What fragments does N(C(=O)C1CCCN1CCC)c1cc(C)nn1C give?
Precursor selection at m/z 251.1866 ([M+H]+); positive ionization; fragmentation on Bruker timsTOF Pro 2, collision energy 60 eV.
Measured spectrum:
strong (>30%): 112.1126 [C7H14N+] 70.0659 [C4H8N+]
medium (5-30%): 84.0812 [C5H10N+] 68.0502 [C4H6N+]
